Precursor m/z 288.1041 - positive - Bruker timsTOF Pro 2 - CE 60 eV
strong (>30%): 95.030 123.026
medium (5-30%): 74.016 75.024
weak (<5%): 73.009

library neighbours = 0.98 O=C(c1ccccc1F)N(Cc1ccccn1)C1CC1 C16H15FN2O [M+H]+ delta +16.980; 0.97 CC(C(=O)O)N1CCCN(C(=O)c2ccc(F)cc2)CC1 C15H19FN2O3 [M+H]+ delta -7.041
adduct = [M+H]+
formula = C16H14FNO3
fragments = 95.030 C6H4F+
smiles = O=C(Nc1ccc2c(c1)OCCCO2)c1ccc(F)cc1
